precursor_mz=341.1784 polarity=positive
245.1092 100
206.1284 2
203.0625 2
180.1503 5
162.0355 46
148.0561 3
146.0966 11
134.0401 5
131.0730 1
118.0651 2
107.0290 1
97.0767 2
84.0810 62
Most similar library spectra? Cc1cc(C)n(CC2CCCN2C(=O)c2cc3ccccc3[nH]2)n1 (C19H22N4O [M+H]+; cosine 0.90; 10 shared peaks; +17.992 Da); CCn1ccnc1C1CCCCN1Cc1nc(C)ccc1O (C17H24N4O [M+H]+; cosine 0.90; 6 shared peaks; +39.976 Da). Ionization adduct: [M+H]+. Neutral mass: 340.1699. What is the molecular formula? C19H21FN4O. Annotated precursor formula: C19H22FN4O+. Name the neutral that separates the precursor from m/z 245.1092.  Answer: C5H8N2. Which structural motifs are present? amide; benzene ring; indole; pyrrolidine; pyrazole; aryl fluoride. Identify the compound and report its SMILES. Cc1cc(C)n(CC2CCCN2C(=O)c2cc3cc(F)ccc3[nH]2)n1. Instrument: Bruker timsTOF Pro 2. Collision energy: 40 eV. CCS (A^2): 184.2.
